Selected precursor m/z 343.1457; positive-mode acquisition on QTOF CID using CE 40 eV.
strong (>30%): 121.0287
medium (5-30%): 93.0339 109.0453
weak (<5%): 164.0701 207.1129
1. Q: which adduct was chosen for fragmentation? [M+H]+
2. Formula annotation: C19H19FN2O3
3. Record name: 2-(4-fluorophenyl)-1-[4-(3-hydroxybenzoyl)piperazin-1-yl]ethan-1-one
4. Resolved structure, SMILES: O=C(Cc1ccc(F)cc1)N1CCN(C(=O)c2cccc(O)c2)CC1
